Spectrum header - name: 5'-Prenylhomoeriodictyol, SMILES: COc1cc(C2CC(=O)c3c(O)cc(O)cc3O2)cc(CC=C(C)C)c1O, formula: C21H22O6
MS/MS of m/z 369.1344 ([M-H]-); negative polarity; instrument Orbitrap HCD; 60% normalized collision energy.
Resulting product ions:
major: 108.021 [C6H4O2-] / 151.003 [C7H3O4-] / 136.016 [C7H4O3-] / 107.014 [C6H3O2-] / 164.011 [C8H4O4-] / 65.003 / 83.014 | moderate: 80.027 [C5H4O-] / 203.107 [C13H15O2-] / 124.016 [C6H4O3-] / 125.024 [C6H5O3-] / 202.099 [C13H14O2-]
